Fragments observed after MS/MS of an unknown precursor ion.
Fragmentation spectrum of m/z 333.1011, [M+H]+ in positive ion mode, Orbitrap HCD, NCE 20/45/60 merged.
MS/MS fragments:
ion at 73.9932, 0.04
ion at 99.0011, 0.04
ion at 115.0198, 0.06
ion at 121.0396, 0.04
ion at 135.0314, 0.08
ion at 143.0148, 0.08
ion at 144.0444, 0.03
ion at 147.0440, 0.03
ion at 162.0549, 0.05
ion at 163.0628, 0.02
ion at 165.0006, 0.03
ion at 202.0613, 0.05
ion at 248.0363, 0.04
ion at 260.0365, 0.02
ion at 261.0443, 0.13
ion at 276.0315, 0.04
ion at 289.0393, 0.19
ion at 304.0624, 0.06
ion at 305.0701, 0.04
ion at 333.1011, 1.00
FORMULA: C15H16N4O3S
GROUPS: benzene ring
NAME: 7-(2,3-diethoxyphenyl)-3-methyl-4H-[1,3,4]thiadiazolo[2,3-c][1,2,4]triazin-4-one
SMILES: CCOc1cccc(-c2nn3c(=O)c(C)nnc3s2)c1OCC
